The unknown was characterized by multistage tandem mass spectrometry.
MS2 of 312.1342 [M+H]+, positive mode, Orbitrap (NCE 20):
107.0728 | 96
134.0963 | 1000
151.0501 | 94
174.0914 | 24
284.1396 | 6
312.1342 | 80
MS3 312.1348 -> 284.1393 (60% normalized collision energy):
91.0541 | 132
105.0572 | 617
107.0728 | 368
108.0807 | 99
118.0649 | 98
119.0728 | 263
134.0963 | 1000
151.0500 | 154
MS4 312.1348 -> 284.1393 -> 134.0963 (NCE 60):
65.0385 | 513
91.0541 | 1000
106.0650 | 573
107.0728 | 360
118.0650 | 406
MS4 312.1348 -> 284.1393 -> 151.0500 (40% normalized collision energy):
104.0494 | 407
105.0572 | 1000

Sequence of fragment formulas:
C17H18N3O3+ -(CO)-> C16H18N3O2+ -(C7H6N2O2)-> C9H12N+
C17H18N3O3+ -(CO)-> C16H18N3O2+ -(C9H11N)-> C7H7N2O2+
- Assigned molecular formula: C17H17N3O3
- SMILES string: Cc1cccc(NC2CCN(c3cccc([N+](=O)[O-])c3)C2=O)c1
